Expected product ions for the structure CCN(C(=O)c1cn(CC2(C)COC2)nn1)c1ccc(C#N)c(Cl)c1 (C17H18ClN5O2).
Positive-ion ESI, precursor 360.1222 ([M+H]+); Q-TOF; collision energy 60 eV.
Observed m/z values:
141.0447, 309 / 142.0541, 562 / 152.0383, 130 / 153.0450, 177 / 155.0607, 631 / 157.0416, 135 / 157.0654, 149 / 158.0504, 187 / 169.0775, 157 / 171.0557, 246 / 179.0600, 149 / 183.0544, 212 / 189.0227, 134 / 192.0694, 192 / 196.0522, 1000 / 203.0632, 205 / 205.0157, 207 / 208.0838, 130 / 209.0718, 199 / 221.0707, 238
CCS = 181.0
